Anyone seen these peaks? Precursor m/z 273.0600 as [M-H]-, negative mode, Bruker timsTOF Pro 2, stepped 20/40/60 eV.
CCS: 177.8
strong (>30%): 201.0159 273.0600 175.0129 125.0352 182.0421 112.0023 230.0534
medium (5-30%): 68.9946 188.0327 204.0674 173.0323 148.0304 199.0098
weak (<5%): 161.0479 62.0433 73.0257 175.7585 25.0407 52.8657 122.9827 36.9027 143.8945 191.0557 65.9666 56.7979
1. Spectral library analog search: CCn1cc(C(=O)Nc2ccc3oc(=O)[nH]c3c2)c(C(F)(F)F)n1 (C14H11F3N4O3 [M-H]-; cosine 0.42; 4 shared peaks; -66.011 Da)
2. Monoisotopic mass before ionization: 274.0678
3. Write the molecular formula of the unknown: C10H9F3N4O2
4. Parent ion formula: C10H8F3N4O2-
5. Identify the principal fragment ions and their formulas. 230.0534 C9H7F3N3O-; 173.0323 C7H4F3N2-; 148.0304 C7H3FN3-; 125.0352 C5H5N2O2-; 68.9946 CF3-
6. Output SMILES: CN1C(=O)CN(c2ccc(C(F)(F)F)nn2)CC1=O
